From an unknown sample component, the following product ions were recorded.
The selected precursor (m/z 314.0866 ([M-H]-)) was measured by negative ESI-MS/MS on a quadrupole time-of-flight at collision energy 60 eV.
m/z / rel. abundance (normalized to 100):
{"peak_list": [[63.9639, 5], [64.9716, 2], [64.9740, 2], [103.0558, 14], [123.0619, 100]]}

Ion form [M-H]-; neutral M computed as 314.0866 + 1.0073 = 315.0939.
Elemental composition C14H18FNO4S (-0.6 ppm, RDBE 6), picked from 46 formulas within 10 ppm.
Formulas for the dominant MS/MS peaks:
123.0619 C8H8F-, loss of C6H9NO4S
103.0558 C8H7-, loss of C6H10FNO4S
63.9639 O2S-, loss of C14H17FNO2
Parts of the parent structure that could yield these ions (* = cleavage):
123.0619 *c1c(C)cc(F)cc1C
103.0558 *c1cc(C)c(*)c(C)c1
Pretty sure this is Cc1cc(F)cc(C)c1S(=O)(=O)N(CCC(=O)O)C1CC1 - formula checks out as C14H18FNO4S.
